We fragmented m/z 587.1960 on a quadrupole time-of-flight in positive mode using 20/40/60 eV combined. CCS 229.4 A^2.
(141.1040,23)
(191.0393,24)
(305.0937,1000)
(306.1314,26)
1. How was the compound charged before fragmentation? [2M+Na]+
2. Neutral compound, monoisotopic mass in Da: 282.1038
3. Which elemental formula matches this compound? C13H18N2O3S
4. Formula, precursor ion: C26H36N4NaO6S2+
5. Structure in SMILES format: Cc1nscc1C(=O)N1CCCCC1CCC(=O)O
